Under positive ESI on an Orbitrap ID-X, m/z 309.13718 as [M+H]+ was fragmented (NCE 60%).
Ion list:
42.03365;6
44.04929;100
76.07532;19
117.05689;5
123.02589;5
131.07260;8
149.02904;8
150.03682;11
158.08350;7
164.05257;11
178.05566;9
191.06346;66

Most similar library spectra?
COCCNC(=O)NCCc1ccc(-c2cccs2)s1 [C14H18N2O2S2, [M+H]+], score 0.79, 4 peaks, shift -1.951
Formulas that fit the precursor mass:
C9H21ClN8S (+0.2 ppm), C12H22FN2O4P (-0.7 ppm), C13H24O6S (+1.8 ppm), C16H21ClN2O2 (+2.4 ppm), C14H20N4O2S (-2.6 ppm); 16 CHNOPSFCl formulas within 5 ppm
Formula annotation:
C14H20N4O2S
Present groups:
methoxy; urea; thiophene; pyrazole
Structure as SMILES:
COCCNC(=O)NCCc1ccc(-c2cnn(C)c2)s1
